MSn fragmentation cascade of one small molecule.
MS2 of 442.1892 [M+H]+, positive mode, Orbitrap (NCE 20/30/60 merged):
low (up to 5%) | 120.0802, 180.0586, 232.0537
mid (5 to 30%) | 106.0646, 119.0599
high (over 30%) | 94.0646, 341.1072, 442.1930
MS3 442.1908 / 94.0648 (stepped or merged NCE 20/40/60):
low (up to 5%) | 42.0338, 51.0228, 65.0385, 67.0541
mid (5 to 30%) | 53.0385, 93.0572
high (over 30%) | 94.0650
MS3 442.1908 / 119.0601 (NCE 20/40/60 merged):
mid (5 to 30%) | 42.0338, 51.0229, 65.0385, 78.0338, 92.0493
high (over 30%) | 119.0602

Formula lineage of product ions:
C22H28N5O3S+, minus C16H20N4O3S gives C6H8N+
Assigned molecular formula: C22H27N5O3S. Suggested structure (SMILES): COc1ccc(-n2c(Cc3cccn3C)nnc2SCC(=O)NCC2CCCO2)cc1.
